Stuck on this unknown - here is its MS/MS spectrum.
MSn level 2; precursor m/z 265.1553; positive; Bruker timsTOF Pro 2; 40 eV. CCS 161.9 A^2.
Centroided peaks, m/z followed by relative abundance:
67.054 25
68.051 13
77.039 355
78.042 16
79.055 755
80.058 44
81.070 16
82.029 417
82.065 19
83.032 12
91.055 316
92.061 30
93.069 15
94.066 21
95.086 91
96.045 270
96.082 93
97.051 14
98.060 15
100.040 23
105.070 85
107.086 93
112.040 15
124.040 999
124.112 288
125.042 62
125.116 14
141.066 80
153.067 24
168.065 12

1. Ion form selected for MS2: [M+H]+
2. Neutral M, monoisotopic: 264.1474
3. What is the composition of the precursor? C14H21N2O3+
4. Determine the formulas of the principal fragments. 124.112 C8H14N+; 124.040 C6H6NO2+; 107.086 C8H11+; 96.045 C5H6NO+; 91.055 C7H7+; 82.029 C4H4NO+; 79.055 C6H7+; 77.039 C6H5+
5. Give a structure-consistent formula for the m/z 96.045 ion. C5H6NO+
6. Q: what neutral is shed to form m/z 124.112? C6H7NO3
7. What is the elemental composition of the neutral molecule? C14H20N2O3
8. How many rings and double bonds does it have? 6
9. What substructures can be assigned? amide; alcohol; piperidine
10. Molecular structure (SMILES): Cc1cc(CC(=O)N2CCC(O)CC23CCC3)on1
